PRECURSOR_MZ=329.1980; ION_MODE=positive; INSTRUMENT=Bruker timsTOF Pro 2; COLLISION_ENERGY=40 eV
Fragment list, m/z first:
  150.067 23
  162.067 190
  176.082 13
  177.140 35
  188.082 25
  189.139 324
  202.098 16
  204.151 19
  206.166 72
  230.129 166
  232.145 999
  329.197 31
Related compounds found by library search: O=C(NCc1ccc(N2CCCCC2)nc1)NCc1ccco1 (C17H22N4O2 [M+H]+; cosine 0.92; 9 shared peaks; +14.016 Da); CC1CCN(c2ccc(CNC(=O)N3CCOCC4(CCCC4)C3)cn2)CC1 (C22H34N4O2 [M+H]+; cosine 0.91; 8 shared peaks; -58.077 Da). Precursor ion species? [M+H]+. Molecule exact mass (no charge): 328.1899. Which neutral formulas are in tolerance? C12H30Cl2N6 (-0.5 ppm), C18H24N4O2 (+2.4 ppm), C11H29N4O5P (+9.6 ppm), C23H24N2 (-9.8 ppm); 30 CHNOPSFCl formulas within 10 ppm. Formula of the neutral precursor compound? C18H24N4O2. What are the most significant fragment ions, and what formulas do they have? 232.145 C13H18N3O+, 230.129 C13H16N3O+, 206.166 C12H20N3+, 189.139 C12H17N2+, 177.140 C11H17N2+, 162.067 C8H8N3O+. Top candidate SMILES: CC1CCN(c2ccc(CNC(=O)NCc3ccco3)cn2)CC1.
